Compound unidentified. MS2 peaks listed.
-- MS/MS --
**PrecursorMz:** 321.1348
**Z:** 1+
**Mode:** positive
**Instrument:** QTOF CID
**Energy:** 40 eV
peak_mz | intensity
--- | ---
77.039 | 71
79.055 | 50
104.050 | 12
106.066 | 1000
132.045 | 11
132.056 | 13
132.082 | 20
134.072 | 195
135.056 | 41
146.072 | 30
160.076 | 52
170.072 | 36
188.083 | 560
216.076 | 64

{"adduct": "[M+H]+", "formula": "C18H16N4O2", "rdbe": "13", "smiles": "C(=O)(Nc1ccc2c[nH]nc2c1)C1CC(=O)N(c2ccccc2)C1"}
